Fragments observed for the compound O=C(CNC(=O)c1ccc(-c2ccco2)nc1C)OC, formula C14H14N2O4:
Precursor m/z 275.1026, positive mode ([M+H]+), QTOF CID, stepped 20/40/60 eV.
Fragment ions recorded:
275.1034/1.00 [C14H15N2O4+] 215.0825/0.24 [C12H11N2O2+] 186.0559/0.63 [C11H8NO2+] 158.0610/0.50 [C10H8NO+] 131.0548/0.11 130.0660/0.21 [C9H8N+] 103.0552/0.14 77.0394/0.06 [C6H5+]
CCS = 162.6
